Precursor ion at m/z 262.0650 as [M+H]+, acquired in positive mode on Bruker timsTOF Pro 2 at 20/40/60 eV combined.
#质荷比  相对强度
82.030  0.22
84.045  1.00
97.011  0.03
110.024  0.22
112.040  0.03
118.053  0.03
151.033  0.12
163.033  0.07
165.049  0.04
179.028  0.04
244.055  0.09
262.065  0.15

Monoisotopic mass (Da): 261.0572
Peak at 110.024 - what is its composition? C5H4NO2+
Mass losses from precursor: H2O (water) to 244.055
Which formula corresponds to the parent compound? C12H11N3O2S
rdbe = 9
What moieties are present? amide; nitrile; thiophene
Please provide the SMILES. Cc1cc(C(=O)Nc2sc(C)c(C)c2C#N)on1
